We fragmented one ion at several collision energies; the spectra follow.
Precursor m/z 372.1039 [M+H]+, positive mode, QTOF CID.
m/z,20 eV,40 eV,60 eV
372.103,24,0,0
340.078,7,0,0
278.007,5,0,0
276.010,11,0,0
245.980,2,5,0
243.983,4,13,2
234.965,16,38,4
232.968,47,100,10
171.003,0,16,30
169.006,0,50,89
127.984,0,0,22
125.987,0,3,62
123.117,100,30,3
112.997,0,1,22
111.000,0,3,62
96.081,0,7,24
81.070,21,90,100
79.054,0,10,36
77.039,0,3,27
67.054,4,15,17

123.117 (C9H15+) dominates at low energy and 81.070 (C6H9+) at high energy.
Annotate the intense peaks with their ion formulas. 276.010 C10H11ClNO4S+; 243.983 C9H7ClNO3S+; 232.968 C8H6ClO4S+; 169.006 C8H6ClO2+; 123.117 C9H15+; 111.000 C6H4Cl+; 96.081 C6H10N+; 81.070 C6H9+. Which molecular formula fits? C17H22ClNO4S. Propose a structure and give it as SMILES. COC(=O)c1ccc(Cl)cc1S(=O)(=O)N1C(C)CC2CCCCC21.
